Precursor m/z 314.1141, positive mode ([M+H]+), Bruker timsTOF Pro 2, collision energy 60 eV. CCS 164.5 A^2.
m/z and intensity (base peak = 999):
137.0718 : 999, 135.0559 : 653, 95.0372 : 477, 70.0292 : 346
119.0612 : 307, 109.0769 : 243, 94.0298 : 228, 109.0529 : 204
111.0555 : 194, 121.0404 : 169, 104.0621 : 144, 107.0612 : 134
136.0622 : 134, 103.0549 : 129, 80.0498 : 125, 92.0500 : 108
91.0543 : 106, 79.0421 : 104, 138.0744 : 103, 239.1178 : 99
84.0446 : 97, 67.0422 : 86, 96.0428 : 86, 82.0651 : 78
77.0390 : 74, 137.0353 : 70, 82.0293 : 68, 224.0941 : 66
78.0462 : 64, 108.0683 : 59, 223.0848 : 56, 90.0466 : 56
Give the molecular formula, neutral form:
C16H15N3O4
Which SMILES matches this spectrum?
c1cc2c(cn1)N(C(=O)CCc1cccc([N+](=O)[O-])c1)CCO2
